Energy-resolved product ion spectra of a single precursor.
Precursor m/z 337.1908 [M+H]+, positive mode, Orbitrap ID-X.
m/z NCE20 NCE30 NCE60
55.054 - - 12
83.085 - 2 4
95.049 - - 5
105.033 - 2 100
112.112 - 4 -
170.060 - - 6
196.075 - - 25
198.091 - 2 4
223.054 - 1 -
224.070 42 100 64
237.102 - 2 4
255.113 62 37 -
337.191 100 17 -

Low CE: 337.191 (C21H25N2O2+) most intense. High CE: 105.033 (C7H5O+) most intense.
1. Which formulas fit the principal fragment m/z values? 255.113 C15H15N2O2+; 224.070 C14H10NO2+; 196.075 C13H10NO+; 105.033 C7H5O+; 55.054 C4H7+
2. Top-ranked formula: C21H24N2O2
3. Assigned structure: CN(C(=O)c1cccc(NC(=O)c2ccccc2)c1)C1CCCCC1
